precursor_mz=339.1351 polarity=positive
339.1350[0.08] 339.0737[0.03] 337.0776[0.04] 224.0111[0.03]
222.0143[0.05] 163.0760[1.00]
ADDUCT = [M+H]+
CANDIDATE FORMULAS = C9H22ClF3N6S (+3.2 ppm), C19H18N2O4 (+3.4 ppm), C14H16F2N6O2 (-7.3 ppm), C10H17F3N8S (+8.7 ppm); 69 CHNOPSFCl formulas within 10 ppm
FORMULA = C19H18N2O4
SMILES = N#Cc1ccccc1OCC(=O)NCCc1ccc2c(c1)OCCO2
INSTRUMENT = Bruker timsTOF Pro 2
COLLISION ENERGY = 20 eV
CCS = 177.4
